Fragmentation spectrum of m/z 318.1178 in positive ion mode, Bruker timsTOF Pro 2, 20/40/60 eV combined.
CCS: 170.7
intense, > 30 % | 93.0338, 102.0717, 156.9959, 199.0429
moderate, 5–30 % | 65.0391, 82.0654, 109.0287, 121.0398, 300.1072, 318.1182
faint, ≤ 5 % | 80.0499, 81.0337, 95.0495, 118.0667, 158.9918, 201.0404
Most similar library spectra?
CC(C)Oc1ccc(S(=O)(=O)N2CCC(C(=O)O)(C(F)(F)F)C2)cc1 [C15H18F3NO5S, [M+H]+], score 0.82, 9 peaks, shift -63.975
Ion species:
[M+H]+
Which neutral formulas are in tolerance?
C14H18ClF2N3O (-0.4 ppm), C14H20FNO4S (+2.6 ppm), C10H25ClN3O2PS (+3.7 ppm), C9H18F3N5O2S (-8.9 ppm), C11H16FN5O5 (-9.5 ppm); 46 CHNOPSFCl formulas within 10 ppm
Provide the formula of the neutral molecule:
C14H20FNO4S
Output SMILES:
CC(C)Oc1ccc(S(=O)(=O)N2CC(F)CC2CO)cc1
